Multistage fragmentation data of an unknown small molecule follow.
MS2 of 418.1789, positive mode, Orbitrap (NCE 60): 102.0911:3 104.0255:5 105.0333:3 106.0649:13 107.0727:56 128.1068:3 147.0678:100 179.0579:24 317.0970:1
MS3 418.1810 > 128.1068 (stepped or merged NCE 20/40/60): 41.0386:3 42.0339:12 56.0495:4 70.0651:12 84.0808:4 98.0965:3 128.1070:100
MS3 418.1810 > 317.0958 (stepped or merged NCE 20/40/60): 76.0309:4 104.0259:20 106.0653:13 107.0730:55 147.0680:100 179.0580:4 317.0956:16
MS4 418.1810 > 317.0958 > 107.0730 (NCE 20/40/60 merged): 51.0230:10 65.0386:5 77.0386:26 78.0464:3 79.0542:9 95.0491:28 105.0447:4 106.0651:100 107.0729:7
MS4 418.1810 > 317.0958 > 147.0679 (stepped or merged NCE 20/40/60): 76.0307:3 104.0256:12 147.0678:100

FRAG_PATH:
C21H28N3O4S+ -(C14H14N2O3S)-> C7H14NO+
C21H28N3O4S+ -(C5H11NO)-> C16H17N2O3S+ -(C9H8NO3S)-> C7H9N+
C21H28N3O4S+ -(C5H11NO)-> C16H17N2O3S+ -(C7H8NO2S)-> C9H9NO+
Adduct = [M+H]+
Formula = C21H27N3O4S
Smiles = C1CN(CCNC(=O)c2cccc(S(=O)(=O)N(C)c3ccccc3)c2)CC(C)O1
